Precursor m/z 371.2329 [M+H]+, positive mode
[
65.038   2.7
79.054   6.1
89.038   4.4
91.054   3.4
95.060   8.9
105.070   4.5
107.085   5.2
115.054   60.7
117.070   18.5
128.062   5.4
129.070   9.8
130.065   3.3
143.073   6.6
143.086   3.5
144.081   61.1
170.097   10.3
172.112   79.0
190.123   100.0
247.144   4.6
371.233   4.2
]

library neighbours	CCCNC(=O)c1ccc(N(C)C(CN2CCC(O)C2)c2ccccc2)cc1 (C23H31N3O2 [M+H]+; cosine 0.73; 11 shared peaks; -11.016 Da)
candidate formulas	C22H30N2O3 (-0.1 ppm), C13H32FN6O3P (-0.4 ppm), C19H37ClF2S (-4.4 ppm); 22 CHNOPSFCl formulas within 5 ppm
formula	C22H30N2O3
smiles	O=C(CCC1CCCC1)NCC(=O)N1CCCC2(C1)OCc1ccccc12
instrument	Orbitrap ID-X, MSn scans merged into one pseudo-MS2
collision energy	NCE 15/20/30/40/60 merged
